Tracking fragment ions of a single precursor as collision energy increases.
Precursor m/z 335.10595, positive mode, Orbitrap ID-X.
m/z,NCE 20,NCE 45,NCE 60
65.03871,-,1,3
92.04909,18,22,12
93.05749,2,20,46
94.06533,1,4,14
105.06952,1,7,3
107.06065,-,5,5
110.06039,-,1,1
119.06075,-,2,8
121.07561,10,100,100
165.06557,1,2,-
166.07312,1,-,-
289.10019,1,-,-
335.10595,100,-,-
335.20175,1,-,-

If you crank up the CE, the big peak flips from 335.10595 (C16H19N2O4S+) to 121.07561 (C7H9N2+).
adduct: [M+H]+
fragments: 121.07561 C7H9N2+; 94.06533 C6H8N+; 93.05749 C6H7N+; 92.04909 C6H6N+
formula: C16H18N2O4S
smiles: CCc1ccccc1S(=O)(=O)N(CC(=O)O)Cc1cccnc1
